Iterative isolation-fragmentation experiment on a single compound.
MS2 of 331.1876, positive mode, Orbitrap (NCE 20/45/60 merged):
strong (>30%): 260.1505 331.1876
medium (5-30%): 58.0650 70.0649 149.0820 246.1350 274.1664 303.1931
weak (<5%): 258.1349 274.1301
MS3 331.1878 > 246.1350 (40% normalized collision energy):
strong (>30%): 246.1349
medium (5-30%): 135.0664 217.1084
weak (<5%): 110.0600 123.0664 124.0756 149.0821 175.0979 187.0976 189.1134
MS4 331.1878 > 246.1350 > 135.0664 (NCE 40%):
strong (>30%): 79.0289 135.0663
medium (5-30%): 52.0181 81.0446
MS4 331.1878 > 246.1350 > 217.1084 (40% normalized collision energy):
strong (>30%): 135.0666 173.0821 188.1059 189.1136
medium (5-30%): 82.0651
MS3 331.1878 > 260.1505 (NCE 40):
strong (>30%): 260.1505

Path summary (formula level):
C16H23N6O2+ -(C4H7NO)-> C12H16N5O+ -(C6H9NO)-> C6H7N4+
C16H23N6O2+ -(C4H7NO)-> C12H16N5O+ -(CH3N)-> C11H13N4O+
C16H23N6O2+ -(C3H5NO)-> C13H18N5O+
ADDUCT	[M+H]+
FORMULA	C16H22N6O2
SMILES	CN1CCN(c2cc(N3CCC4(CNC(=O)C4)C3)ncn2)CC1=O
